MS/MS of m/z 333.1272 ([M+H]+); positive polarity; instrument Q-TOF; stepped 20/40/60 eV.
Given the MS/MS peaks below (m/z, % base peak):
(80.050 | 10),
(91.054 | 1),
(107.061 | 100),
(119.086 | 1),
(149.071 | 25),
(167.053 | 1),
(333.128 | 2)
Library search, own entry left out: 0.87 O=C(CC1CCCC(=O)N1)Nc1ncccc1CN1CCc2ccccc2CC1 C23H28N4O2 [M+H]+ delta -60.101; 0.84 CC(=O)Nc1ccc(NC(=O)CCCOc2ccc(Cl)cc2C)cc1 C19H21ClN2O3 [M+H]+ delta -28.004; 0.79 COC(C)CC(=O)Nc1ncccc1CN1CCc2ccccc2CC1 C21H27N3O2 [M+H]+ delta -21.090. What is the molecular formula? C17H20N2O3S. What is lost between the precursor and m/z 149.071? C9H12O2S. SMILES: CC(=O)Nc1ccc(NS(=O)(=O)c2c(C)cc(C)cc2C)cc1.
